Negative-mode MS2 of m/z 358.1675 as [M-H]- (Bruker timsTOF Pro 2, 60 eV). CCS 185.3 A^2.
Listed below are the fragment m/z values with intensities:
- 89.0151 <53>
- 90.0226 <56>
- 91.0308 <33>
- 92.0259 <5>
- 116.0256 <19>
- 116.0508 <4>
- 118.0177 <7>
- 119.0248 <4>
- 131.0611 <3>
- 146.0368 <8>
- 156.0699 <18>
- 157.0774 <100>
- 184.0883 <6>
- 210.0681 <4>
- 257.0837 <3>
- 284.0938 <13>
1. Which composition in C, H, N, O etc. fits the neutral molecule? C21H21N5O
2. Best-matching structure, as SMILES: CC1(C)CN(C(=O)c2ccc(C#N)[nH]2)C1c1nccn1Cc1ccccc1
